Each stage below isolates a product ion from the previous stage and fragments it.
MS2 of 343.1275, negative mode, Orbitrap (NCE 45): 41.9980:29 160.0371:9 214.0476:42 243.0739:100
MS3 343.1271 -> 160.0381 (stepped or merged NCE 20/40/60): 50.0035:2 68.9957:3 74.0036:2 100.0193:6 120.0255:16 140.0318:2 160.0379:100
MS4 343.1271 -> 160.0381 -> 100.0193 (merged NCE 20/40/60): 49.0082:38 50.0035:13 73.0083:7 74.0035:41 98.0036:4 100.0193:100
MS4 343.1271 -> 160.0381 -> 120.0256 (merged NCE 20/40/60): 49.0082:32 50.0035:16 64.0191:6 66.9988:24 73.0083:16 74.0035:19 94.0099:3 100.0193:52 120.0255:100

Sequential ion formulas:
C16H18F3N2O3- -(C9H13NO3)-> C7H5F3N- -(F3H3)-> C7H2N-
C16H18F3N2O3- -(C9H13NO3)-> C7H5F3N- -(F2H2)-> C7H3FN-
adduct	[M-H]-
formula	C16H19F3N2O3
smiles	CC(C)(C)OC(=O)N1CC(C(=O)Nc2cccc(C(F)(F)F)c2)C1
